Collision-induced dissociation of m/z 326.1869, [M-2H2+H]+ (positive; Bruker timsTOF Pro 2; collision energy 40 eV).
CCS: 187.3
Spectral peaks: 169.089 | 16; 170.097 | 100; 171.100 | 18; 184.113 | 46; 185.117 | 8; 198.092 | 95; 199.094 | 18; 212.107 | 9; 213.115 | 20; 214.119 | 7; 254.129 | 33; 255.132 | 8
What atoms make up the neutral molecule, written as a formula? C19H27N3O2
Which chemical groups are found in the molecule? tertiary amine; benzene ring; pyrrolidine
Output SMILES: CC(C)OCc1noc(CN2CC(C)(C)CC2c2ccccc2)n1
